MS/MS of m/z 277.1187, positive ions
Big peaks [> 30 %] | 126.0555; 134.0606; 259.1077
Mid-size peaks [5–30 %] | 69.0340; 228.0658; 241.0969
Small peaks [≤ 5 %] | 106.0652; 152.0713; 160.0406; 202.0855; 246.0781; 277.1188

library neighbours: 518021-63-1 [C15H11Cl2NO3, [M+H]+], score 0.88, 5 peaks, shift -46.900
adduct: [M+H]+
formula: C14H16N2O4
smiles: CNC(=O)C1(C(=O)Nc2cc(C(=O)O)ccc2C)CC1
name: 4-methyl-3-[1-(methylcarbamoyl)cyclopropaneamido]benzoic acid
instrument: Bruker timsTOF Pro 2
collision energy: 20 eV
ccs: 166.6
